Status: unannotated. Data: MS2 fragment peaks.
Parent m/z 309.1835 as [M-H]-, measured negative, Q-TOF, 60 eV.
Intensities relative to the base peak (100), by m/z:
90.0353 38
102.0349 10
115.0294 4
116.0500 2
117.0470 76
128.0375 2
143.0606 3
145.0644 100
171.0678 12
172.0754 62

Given [M-H]-, one obtains M = 309.1835 + 1.0073 = 310.1908 Da.
We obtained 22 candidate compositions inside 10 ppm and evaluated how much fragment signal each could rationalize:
C17H22N6 +0.6 ppm, 100%
C14H23FN6O -3.1 ppm, 96%
C10H27N6O3P +8.2 ppm, 78%
Assigned: C17H22N6; ppm error +0.6; rings + double bonds 10.
Interpretation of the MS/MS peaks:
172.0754 C9H8N4-, loss of C8H13N2
171.0678 C9H7N4-, loss of C8H14N2
145.0644 C8H7N3-, loss of C9H14N3
143.0606 C9H7N2-, loss of C8H14N4
117.0470 C7H5N2-, loss of C10H16N4
102.0349 C7H4N-, loss of C10H17N5
90.0353 C6H4N-, loss of C11H17N5
Structure: c1(C)nc(-c2cccc(NCc3cn(C)nc3C(C)C)c2)n[nH]1 (C17H22N6).
